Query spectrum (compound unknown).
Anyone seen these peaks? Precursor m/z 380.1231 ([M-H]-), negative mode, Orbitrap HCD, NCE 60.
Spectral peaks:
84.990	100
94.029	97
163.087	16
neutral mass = 381.1300
precursor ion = C18H17F3N3O3-
fragments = 163.087 C9H11N2O-, 84.990 CF3O-
formula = C18H18F3N3O3
rdbe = 10
groups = amide; benzene ring; pyridine; morpholine; trifluoromethyl
smiles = O=C(NCc1ccc(OC(F)(F)F)cc1)c1cncc(N2CCOCC2)c1
